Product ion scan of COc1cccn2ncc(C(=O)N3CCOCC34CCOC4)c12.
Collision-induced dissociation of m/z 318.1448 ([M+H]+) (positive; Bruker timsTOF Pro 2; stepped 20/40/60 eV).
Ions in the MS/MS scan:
intense, > 30 %: m/z 175.051 [C9H7N2O2+], 318.146 [C16H20N3O4+]
moderate, 5–30 %: m/z 132.033 [C7H4N2O+], 160.028 [C8H4N2O2+], 161.035 [C8H5N2O2+]
faint, ≤ 5 %: m/z 104.038 [C6H4N2+], 170.082 [C8H12NO3+]
CCS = 167.8
